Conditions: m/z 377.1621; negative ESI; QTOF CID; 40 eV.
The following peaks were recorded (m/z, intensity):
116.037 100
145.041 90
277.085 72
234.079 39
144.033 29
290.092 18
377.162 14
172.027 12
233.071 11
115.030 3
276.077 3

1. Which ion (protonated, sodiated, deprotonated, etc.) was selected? [M-H]-
2. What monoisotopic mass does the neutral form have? 378.1692
3. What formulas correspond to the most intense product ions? 290.092 C17H12N3O2-, 172.027 C9H4N2O2-, 145.041 C8H5N2O-, 144.033 C8H4N2O-
4. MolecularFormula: C21H22N4O3
5. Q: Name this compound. N-[2-(morpholin-4-yl)-1-phenylethyl]-4-oxo-1,4-dihydrocinnoline-3-carboxamide
6. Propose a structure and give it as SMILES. O=C(NC(CN1CCOCC1)c1ccccc1)c1n[nH]c2ccccc2c1=O
